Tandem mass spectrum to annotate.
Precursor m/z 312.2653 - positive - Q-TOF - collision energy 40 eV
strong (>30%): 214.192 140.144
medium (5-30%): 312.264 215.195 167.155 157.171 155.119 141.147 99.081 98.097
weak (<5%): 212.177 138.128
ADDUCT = [M+H]+
FORMULA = C17H33N3O2
GROUPS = amide; tertiary amine; piperidine
SMILES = CCCN1CCC(CNC(=O)CNC(=O)CC(C)(C)C)CC1
